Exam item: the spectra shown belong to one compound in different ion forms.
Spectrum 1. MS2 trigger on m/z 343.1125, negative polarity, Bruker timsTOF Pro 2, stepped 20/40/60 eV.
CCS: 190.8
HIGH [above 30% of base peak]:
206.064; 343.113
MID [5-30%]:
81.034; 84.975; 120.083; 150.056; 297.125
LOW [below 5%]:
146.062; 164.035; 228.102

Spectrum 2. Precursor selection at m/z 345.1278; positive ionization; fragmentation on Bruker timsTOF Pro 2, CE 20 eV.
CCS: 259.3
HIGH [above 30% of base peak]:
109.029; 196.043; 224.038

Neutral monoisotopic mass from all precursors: 344.1198 from 343.1125 as [M-H]-, 344.1205 from 345.1278 as [M+H]+.
Formula	C18H20N2O3S
Fragments	from the [M-H]- precursor, 297.125 C17H17N2O3-; 206.064 C11H12NOS-; 150.056 C8H8NO2-; 120.083 C8H10N-; 84.975 C3HOS-
Smiles	Cc1ccoc1C(=O)N1CSCC1C(=O)Nc1cccc(C)c1C
